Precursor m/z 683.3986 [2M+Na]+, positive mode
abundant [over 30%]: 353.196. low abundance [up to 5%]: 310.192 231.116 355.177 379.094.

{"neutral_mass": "330.2056", "formula": "C18H26N4O2", "name": "3-[1-(1,3-dimethyl-1H-pyrazol-4-yl)ethyl]-1-[2-(3-methylphenoxy)propyl]urea", "smiles": "Cc1cccc(OC(C)CNC(=O)NC(C)c2cn(C)nc2C)c1", "instrument": "Bruker timsTOF Pro 2", "collision_energy": "stepped 20/40/60 eV", "ccs": "256.3"}
